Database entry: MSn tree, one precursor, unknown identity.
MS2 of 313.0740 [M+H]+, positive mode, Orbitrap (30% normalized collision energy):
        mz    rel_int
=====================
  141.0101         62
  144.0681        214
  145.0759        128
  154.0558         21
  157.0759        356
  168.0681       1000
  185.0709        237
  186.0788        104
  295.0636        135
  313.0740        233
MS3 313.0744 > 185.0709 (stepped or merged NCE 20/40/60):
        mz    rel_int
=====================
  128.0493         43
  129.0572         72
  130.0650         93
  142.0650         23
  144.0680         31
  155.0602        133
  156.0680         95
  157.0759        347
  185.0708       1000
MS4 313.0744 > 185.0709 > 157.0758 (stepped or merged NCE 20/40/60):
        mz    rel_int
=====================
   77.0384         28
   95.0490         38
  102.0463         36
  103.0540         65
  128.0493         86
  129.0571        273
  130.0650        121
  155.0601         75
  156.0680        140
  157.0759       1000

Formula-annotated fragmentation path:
C17H14ClN2O2+ -(C6H5ClO)-> C11H9N2O+ -(CO)-> C10H9N2+
{"formula": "C17H13ClN2O2", "smiles": "O=C(COc1ccc(Cl)cc1)Nc1cccc2cccnc12", "name": "2-(4-chlorophenoxy)-N-quinolin-8-ylacetamide"}
